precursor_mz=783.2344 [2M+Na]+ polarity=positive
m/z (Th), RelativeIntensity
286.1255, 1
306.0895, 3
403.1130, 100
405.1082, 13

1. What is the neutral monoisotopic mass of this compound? 380.1228
2. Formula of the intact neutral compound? C18H24N2O3S2
3. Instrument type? Bruker timsTOF Pro 2
4. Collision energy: 60 eV
5. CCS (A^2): 269.0
